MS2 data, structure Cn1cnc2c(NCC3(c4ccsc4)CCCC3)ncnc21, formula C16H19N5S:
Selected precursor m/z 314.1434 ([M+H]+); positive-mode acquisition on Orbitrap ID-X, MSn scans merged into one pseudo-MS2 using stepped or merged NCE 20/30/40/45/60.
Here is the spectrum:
peak 44.9794 / 214; peak 53.0385 / 156; peak 65.0133 / 90; peak 79.0289 / 185; peak 97.0105 / 480; peak 106.0399 / 183; peak 108.0555 / 119; peak 133.0508 / 643; peak 135.0663 / 252; peak 150.0773 / 934; peak 162.0773 / 999; peak 314.1432 / 204
